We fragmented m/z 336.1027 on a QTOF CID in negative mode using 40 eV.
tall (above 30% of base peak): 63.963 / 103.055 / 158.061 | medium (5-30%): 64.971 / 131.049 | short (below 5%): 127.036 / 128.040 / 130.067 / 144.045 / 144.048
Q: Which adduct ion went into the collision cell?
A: [M-H]-
Q: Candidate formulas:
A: C15H19N3O4S (+1.0 ppm), C11H19N3O9 (-6.4 ppm), C14H22F2NO2PS (+6.8 ppm), C11H12F5N7 (+7.5 ppm); 67 CHNOPSFCl formulas within 10 ppm
Q: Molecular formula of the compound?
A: C15H19N3O4S
Q: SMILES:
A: CC(NS(=O)(=O)Cc1cc(-c2ccccc2)no1)C(=O)N(C)C
